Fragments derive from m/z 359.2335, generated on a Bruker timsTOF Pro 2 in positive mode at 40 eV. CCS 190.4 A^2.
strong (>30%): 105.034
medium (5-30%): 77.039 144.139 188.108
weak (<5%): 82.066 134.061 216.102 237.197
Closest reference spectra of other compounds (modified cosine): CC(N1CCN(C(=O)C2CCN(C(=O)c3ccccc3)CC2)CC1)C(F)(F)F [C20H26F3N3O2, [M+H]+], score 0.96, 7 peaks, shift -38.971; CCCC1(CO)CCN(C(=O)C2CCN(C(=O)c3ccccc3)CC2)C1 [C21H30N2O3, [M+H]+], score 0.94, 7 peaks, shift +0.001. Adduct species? [M+H]+. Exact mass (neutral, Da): 358.2256. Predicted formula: C21H30N2O3. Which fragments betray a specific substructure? 105.034 = benzoyl; 77.039 = phenyl. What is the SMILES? O=C(c1ccccc1)N1CCC(C(=O)N2CCC(CCCO)CC2)CC1.
